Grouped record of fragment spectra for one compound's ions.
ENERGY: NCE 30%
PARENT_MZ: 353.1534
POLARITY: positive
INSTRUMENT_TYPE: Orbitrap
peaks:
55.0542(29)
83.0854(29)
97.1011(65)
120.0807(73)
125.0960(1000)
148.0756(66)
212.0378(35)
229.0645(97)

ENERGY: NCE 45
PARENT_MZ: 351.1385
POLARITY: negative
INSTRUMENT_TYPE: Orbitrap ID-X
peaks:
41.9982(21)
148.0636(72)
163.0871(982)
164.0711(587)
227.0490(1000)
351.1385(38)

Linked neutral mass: 352.1461 from 353.1534 as [M+H]+, 352.1458 from 351.1385 as [M-H]-
What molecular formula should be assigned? C17H24N2O4S. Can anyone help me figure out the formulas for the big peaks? from the [M-H]- precursor, 227.0490 C9H11N2O3S-. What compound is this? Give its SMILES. CN(C)C(=O)c1ccc(S(=O)(=O)NC(=O)C2C(C)(C)C2(C)C)cc1.
